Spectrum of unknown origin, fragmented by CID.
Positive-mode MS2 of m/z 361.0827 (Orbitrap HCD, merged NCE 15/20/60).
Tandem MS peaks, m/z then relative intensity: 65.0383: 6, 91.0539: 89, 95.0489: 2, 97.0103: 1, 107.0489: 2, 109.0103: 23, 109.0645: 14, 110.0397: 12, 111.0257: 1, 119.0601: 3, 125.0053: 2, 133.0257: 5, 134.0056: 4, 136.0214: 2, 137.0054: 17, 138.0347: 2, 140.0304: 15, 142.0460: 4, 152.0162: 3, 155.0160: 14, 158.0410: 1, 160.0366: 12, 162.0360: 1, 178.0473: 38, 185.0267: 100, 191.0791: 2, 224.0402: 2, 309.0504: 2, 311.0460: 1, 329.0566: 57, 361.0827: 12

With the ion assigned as [M+H]+, the free molecule has mass 361.0827 - 1.0073 = 360.0754.
At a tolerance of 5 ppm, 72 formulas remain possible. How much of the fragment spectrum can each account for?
C13H12N8O3S +0.3 ppm, 95%
C15H15F3N2O3S -0.3 ppm, 100%
C9H16F3N6O2PS +2.5 ppm, 98%
Tie-break: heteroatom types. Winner C15H15F3N2O3S (-0.3 ppm, RDBE 8); runner-up C9H16F3N6O2PS needs more element kinds.
Major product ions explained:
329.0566 C14H12F3N2O2S+, loss of methanol (CH4O)
185.0267 C8H9O3S+, loss of C7H7F3N2
137.0054 C7H5OS+, loss of C8H11F3N2O2
109.0103 C6H5S+, loss of C9H11F3N2O3
91.0539 C7H7+, loss of C8H9F3N2O3S; benzyl/tropylium
Matched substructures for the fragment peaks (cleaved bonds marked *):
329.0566 *Cc1ccccc1S(=O)(=O)NCc1cccc(C(F)(F)F)n1
185.0267 *S(=O)(=O)c1ccccc1COC
91.0539 *Cc1ccccc1*
Conclusion: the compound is COCc1ccccc1S(=O)(=O)NCc1cccc(C(F)(F)F)n1, formula C15H15F3N2O3S.
